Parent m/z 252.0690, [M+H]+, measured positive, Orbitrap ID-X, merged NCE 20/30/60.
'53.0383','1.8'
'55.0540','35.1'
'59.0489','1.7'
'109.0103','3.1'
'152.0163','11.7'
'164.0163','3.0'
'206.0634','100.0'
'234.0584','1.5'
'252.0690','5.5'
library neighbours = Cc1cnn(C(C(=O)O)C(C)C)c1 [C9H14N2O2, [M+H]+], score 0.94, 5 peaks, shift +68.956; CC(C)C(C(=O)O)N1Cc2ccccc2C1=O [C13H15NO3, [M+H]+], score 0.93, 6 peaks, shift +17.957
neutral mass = 251.0616
formula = C12H13NO3S
smiles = CC(C)C(C(=O)O)n1sc2ccccc2c1=O
